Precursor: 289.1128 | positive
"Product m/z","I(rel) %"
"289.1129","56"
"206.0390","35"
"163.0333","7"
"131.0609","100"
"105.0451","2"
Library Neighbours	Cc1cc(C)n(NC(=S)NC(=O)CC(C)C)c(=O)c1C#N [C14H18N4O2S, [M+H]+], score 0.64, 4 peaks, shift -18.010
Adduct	[M+H]+
Formula	C14H16N4OS
Precursor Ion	C14H17N4OS+
Fragments	163.0333 C8H7N2S+; 131.0609 C8H7N2+
Smiles	C(Sc1nnc(C(C)(C)C)o1)c1cn2ccccc2n1
Instrument	Bruker timsTOF Pro 2
Collision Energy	20 eV
Ccs	169.6
